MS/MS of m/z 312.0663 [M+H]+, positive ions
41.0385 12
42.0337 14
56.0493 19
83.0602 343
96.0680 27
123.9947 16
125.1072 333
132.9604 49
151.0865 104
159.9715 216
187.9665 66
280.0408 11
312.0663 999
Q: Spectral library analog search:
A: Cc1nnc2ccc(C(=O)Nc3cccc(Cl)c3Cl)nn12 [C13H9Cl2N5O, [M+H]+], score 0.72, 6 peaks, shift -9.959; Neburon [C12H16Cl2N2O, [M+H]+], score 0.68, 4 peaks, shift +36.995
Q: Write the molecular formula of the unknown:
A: C14H15Cl2N3O
Q: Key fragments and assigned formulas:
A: 159.9715 C6H4Cl2N+; 125.1072 C7H13N2+; 83.0602 C4H7N2+
Q: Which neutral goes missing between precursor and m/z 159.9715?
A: C8H12N2O
Q: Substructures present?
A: amide, benzene ring, pyrazole, aryl chloride
Q: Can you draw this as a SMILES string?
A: CCCc1cc(C(=O)Nc2cccc(Cl)c2Cl)n(C)n1
Q: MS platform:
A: Orbitrap ID-X
Q: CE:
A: merged NCE 20/45/60
